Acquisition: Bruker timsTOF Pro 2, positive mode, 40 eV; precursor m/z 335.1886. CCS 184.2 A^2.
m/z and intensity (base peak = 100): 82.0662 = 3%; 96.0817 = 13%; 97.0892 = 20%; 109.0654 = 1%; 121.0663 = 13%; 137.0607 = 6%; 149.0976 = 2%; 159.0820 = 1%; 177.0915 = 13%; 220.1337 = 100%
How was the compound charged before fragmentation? [M+H]+. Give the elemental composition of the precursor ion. C17H24FN4O2+. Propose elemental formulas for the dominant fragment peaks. 220.1337 C13H18NO2+; 177.0915 C11H13O2+; 137.0607 C8H9O2+; 97.0892 C6H11N+; 96.0817 C6H10N+. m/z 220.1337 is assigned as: C13H18NO2+. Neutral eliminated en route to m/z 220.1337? C4H6FN3. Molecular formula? C17H23FN4O2. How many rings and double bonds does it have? 8. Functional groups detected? methoxy, tertiary amine, benzene ring, piperidine. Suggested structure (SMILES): C1CN(Cc2ncnn2CCF)CCC1Oc1ccc(OC)cc1.
